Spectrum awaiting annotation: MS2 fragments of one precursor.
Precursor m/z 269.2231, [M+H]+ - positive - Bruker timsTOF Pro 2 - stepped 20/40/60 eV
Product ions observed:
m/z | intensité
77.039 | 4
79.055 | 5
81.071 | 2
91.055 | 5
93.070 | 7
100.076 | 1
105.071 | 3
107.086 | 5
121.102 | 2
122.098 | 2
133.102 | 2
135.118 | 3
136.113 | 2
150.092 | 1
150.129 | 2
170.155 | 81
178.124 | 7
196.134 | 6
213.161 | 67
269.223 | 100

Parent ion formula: C15H29N2O2+
Annotated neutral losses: C4H8 (butene) to 213.161
What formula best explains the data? C15H28N2O2
Compute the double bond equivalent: 3
Substructure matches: alcohol; urea; piperidine
What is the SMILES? CC(C)(C)NC(=O)N1CCC2(CCC(O)CC2)CC1
